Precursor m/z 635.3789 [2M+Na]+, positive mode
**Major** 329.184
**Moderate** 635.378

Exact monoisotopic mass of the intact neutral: 306.1943. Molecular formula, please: C17H26N2O3. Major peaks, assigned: 329.184 C17H26N2NaO3+. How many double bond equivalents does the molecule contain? 6. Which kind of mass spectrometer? Bruker timsTOF Pro 2. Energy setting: 20 eV. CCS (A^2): 253.4.
